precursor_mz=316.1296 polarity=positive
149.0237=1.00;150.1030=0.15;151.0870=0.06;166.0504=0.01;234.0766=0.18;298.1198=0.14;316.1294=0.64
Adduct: [M+H]+
Formula: C16H17N3O4
Precursor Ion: C16H18N3O4+
Fragments: 298.1198 C16H16N3O3+, 234.0766 C12H12NO4+, 151.0870 C8H11N2O+, 150.1030 C8H12N3+, 149.0237 C8H5O3+
Smiles: Cn1nccc1C1OCCC1NC(=O)c1cccc2c1OCO2
Name: N-[(2S,3S)-2-(1-methyl-1H-pyrazol-5-yl)oxolan-3-yl]-1,3-dioxaindane-4-carboxamide
Instrument: Bruker timsTOF Pro 2
Collision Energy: 20 eV
Ccs: 173.6
